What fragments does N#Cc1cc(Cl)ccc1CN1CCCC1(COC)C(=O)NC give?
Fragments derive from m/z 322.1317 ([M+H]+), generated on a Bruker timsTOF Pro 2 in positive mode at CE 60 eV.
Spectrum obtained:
major [over 30%] at m/z 150.011 [C8H5ClN+].
moderate [5 to 30%] at m/z 123.000 [C7H4Cl+]	114.034 [C8H4N+].
minor [up to 5%] at m/z 123.995	115.042 [C8H5N+]	98.060 [C5H8NO+].
